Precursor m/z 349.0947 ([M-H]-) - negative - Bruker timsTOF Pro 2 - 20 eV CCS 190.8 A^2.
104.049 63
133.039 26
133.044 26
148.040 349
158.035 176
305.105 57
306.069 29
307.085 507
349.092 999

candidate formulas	C18H14N4O4 (+1.3 ppm), C21H13F3N2 (-3.2 ppm), C16H11FN8O (-5.7 ppm), C11H19N4O7P (+8.1 ppm); 102 CHNOPSFCl formulas within 10 ppm
formula	C18H14N4O4
precursor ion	C18H13N4O4-
smiles	Cc1nc(-c2cccc(NC(=O)c3cccc4c3oc(=O)n4C)c2)no1
name	3-methyl-N-[3-(5-methyl-1,2,4-oxadiazol-3-yl)phenyl]-2-oxo-2,3-dihydro-1,3-benzoxazole-7-carboxamide
